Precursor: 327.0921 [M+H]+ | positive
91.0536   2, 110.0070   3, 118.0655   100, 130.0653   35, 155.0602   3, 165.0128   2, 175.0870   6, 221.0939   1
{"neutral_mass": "326.0837", "formula": "C16H14N4O2S", "fragments": "175.0870 C10H11N2O+; 130.0653 C9H8N+; 118.0655 C8H8N+", "groups": "amide; aniline nitrogen; benzene ring; thiophene", "smiles": "NC(=O)C1Cc2ccccc2N1Cc1nc(-c2cccs2)no1", "instrument": "Bruker timsTOF Pro 2", "collision_energy": "40 eV", "ccs": "240.0"}
